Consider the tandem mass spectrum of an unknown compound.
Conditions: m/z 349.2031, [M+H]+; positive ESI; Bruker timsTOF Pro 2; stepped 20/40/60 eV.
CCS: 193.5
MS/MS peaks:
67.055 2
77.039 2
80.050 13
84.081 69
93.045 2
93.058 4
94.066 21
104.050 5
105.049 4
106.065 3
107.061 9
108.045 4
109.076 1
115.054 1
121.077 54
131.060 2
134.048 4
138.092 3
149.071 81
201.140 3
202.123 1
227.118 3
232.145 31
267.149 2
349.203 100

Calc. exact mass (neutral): 348.1950
Write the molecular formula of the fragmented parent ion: C21H25N4O+
What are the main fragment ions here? 232.145 C13H18N3O+, 149.071 C8H9N2O+, 121.077 C7H9N2+, 94.066 C6H8N+, 84.081 C5H10N+
The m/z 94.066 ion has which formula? C6H8N+
Which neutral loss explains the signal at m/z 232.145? C8H7N
Substructure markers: 84.081 = tetrahydropyridinium (piperidine type)
Write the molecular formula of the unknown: C21H24N4O
Total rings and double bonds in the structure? 12
Present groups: amide; nitrile; benzene ring; piperidine; pyrazole
2D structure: Cn1cc(C2CC2C(=O)N2CCCCC2C(C#N)c2ccccc2)cn1
Molecule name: 2-{1-[2-(1-methyl-1H-pyrazol-4-yl)cyclopropanecarbonyl]piperidin-2-yl}-2-phenylacetonitrile
